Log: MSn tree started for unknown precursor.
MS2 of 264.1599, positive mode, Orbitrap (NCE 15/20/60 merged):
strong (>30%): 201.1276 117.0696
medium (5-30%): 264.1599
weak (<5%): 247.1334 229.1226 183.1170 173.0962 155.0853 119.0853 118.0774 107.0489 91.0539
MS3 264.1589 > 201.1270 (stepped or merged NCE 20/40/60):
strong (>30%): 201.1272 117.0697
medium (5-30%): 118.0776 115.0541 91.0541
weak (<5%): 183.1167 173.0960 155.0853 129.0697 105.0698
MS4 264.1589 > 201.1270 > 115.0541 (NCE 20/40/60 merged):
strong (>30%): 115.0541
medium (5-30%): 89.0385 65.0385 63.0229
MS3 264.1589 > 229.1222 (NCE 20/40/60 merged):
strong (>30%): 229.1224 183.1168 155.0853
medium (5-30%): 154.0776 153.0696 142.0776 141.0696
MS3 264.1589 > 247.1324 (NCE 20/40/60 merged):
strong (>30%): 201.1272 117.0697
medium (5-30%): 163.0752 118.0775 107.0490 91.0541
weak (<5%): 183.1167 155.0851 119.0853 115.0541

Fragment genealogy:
C15H22NO3+ -(CH5NO2)-> C14H17O+ -(C5H10O)-> C9H7+
C15H22NO3+ -(H5NO)-> C15H17O2+
C15H22NO3+ -(H3N)-> C15H19O3+
Adduct	[M+NH4]+
Formula	C15H18O3
Smiles	CC(C(=O)O)c1ccc(CC2CCCC2=O)cc1
Name	Loxoprofen
